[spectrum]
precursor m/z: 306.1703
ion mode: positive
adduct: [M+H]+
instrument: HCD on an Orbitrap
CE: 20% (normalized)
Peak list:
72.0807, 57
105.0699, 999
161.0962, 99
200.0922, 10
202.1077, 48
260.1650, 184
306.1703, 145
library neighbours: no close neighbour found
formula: C17H23NO4
neutral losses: CH2O2 (formic acid (or H2O + CO)) to 260.1650
groups: carboxylic acid; amide; benzene ring
smiles: CCCN(Cc1ccc(C)cc1)C(=O)C1CCC(C(=O)O)O1
